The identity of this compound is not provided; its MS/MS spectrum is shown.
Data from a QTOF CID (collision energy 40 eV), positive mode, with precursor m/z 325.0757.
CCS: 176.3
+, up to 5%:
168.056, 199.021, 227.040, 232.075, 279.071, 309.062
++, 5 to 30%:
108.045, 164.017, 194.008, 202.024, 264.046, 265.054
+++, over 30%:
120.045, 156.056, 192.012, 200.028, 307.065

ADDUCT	[M+H]+
NEUTRAL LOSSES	H2O (water) to 307.065
FORMULA	C16H12N4O2S
NAME	N-(1H-indazol-7-yl)-2-(5-methylfuran-2-yl)-1,3-thiazole-4-carboxamide
SMILES	Cc1ccc(-c2nc(C(=O)Nc3cccc4cn[nH]c34)cs2)o1
